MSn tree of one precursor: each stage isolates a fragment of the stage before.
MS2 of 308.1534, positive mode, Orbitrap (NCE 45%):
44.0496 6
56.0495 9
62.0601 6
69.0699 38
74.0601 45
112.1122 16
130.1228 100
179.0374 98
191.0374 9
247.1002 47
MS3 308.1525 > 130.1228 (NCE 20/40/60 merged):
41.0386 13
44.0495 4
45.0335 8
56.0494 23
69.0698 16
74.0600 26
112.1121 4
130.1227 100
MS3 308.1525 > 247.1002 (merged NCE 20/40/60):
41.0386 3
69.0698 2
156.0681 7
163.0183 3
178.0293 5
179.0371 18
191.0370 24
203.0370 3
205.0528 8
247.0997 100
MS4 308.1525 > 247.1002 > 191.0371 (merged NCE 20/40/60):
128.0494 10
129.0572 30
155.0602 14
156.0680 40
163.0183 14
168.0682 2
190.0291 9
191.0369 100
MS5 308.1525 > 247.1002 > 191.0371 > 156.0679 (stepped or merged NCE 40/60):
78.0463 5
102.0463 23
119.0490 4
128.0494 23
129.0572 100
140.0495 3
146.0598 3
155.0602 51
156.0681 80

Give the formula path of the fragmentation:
C16H23ClN3O+ -(C9H7ClN2)-> C7H16NO+
C16H23ClN3O+ -(C2H7NO)-> C14H16ClN2+ -(C4H8)-> C10H8ClN2+ -(Cl)-> C10H8N2+
Question: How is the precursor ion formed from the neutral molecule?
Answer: [M+H]+
Question: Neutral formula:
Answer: C16H22ClN3O
Question: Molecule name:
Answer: Cletoquine
Question: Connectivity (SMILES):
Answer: c1(NC(C)CCCNCCO)ccnc2cc(Cl)ccc12
